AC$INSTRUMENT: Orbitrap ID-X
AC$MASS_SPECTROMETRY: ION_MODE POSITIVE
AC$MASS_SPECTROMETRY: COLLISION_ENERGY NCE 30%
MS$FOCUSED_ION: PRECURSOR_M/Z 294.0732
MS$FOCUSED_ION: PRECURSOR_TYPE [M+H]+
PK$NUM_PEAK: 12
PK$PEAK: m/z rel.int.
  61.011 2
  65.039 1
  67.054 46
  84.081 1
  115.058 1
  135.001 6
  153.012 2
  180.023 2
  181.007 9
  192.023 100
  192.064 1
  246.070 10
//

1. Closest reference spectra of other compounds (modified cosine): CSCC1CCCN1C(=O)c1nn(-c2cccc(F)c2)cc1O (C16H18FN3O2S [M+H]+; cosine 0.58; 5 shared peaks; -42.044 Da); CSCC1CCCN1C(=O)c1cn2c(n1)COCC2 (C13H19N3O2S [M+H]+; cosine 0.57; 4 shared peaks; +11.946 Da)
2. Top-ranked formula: C13H15N3OS2
3. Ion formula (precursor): C13H16N3OS2+
4. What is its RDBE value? 8
5. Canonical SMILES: CSCC1CCCN1C(=O)c1ncnc2sccc12
